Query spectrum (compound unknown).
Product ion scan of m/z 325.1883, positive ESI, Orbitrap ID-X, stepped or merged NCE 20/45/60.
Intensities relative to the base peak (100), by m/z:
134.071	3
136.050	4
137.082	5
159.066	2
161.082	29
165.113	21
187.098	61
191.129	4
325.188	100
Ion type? [M+H]+
Formula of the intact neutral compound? C16H20N8
Q: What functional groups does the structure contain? aniline nitrogen, piperazine, pyrazole, pyrimidine
Proposed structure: N1(c2ccnc(NCC)n2)CCN(c2nccn3nccc23)CC1
Name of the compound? N-ethyl-4-(4-{pyrazolo[1,5-a]pyrazin-4-yl}piperazin-1-yl)pyrimidin-2-amine
